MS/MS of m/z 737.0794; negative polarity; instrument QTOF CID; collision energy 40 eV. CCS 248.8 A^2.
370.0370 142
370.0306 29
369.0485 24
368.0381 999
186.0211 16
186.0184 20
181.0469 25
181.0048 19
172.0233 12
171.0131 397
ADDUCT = [2M-H]-
FORMULA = C16H16ClNO5S
PRECURSOR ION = C32H31Cl2N2O10S2-
FRAGMENTS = 171.0131 C7H7O3S-
SMILES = COc1ccc(S(=O)(=O)NC(Cc2ccc(Cl)cc2)C(=O)O)cc1
NAME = 3-(4-chlorophenyl)-2-(4-methoxybenzenesulfonamido)propanoic acid
